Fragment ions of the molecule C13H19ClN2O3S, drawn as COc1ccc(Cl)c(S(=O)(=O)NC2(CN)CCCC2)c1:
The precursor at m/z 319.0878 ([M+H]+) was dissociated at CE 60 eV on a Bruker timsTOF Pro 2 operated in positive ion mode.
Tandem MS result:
strong (>30%): 79.055 [C6H7+] 81.070 [C6H9+] 98.097 [C6H12N+]
medium (5-30%): 77.039 [C6H5+] 125.988
weak (<5%): 144.080
